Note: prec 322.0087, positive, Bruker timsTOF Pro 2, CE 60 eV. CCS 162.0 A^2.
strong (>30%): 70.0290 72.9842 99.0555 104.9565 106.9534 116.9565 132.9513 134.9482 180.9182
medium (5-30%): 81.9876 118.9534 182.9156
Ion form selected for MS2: [M+H]+
Formula: C10H12ClN3O3S2
Candidate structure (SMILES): O=C1NCCN1C1CN(S(=O)(=O)c2sccc2Cl)C1
